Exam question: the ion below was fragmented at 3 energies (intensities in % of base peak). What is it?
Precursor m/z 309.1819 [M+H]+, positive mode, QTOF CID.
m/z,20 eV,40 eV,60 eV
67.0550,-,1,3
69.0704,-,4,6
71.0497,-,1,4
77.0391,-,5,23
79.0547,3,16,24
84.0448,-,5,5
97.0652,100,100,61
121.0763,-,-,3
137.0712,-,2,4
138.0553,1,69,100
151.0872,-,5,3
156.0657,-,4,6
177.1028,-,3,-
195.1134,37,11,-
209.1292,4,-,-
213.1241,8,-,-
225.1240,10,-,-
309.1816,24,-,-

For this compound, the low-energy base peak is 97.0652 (C6H9O+) and the high-energy base peak is 138.0553 (C7H8NO2+).
1. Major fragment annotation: 195.1134 C10H15N2O2+; 138.0553 C7H8NO2+; 97.0652 C6H9O+; 79.0547 C6H7+; 77.0391 C6H5+
2. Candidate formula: C16H24N2O4
3. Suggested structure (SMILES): CCCc1cc(C(=O)N2CC(C)OC3(CCCOC3)C2)no1
